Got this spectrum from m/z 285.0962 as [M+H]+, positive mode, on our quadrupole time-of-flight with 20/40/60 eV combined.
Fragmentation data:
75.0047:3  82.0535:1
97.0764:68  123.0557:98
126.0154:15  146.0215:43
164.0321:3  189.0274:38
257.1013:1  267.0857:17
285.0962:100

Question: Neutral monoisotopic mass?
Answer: 284.0885
Question: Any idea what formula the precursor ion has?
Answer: C12H12F3N4O+
Question: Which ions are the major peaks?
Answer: 267.0857 C12H10F3N4+; 189.0274 C7H4F3N2O+; 146.0215 C6H3F3N+; 123.0557 C6H7N2O+; 97.0764 C5H9N2+
Question: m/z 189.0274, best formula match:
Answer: C7H4F3N2O+
Question: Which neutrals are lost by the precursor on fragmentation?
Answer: H2O (water) to 267.0857
Question: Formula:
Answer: C12H11F3N4O
Question: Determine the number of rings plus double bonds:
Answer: 8
Question: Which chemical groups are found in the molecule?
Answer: amide, pyridine, pyrazole, trifluoromethyl
Question: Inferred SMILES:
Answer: Cc1cc(C(=O)Nc2cc(C(F)(F)F)ccn2)n(C)n1
Question: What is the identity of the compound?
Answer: 1,3-dimethyl-N-[4-(trifluoromethyl)pyridin-2-yl]-1H-pyrazole-5-carboxamide
